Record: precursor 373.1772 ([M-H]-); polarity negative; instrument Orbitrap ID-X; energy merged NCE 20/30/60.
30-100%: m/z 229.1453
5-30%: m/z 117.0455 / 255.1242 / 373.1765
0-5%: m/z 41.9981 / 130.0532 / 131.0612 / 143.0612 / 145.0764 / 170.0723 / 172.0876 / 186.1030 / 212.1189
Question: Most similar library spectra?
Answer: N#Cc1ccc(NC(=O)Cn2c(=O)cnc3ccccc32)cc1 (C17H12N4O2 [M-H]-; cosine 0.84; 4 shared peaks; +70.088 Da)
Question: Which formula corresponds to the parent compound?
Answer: C21H22N6O
Question: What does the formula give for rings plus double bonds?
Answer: 14
Question: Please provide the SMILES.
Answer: CN1CCC(NC(=O)Nc2ccc(C#N)cc2)CC1c1nc2ccccc2[nH]1
Question: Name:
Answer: Glasdegib
